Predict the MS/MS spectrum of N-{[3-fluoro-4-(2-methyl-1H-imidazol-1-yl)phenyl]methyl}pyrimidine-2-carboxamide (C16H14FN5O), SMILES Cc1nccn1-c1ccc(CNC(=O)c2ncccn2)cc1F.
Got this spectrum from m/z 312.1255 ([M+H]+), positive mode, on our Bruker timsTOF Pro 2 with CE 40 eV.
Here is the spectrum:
{81.045, 3}[C4H5N2+] {148.057, 13} {190.091, 8}[C11H11FN2+] {232.089, 100}[C12H11FN3O+] {312.127, 6}[C16H15FN5O+]
CCS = 178.4
